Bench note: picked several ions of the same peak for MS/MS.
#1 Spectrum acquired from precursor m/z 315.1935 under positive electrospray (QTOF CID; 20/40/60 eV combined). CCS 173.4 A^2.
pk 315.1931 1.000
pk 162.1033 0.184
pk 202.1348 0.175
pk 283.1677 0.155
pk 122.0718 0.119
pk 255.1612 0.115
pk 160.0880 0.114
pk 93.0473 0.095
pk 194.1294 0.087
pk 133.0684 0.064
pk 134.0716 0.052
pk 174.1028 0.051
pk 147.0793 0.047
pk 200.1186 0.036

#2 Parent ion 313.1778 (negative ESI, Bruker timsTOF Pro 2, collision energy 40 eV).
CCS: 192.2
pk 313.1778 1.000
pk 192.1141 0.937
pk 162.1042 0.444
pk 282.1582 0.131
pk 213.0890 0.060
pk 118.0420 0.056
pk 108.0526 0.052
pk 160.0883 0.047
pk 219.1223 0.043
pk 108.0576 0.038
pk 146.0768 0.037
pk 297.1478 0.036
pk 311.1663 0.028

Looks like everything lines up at 314.1862 from 315.1935 as [M+H]+; 314.1851 from 313.1778 as [M-H]- neutral.
So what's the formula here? C16H22N6O
Main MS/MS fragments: from the [M+H]+ precursor, 283.1677 C15H19N6+; 202.1348 C12H16N3+; 162.1033 C9H12N3+; 160.0880 C9H10N3+; 122.0718 C6H8N3+
Structure, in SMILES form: COCc1n[nH]c(C2CN(c3nccnc3C)CC2C2CC2)n1
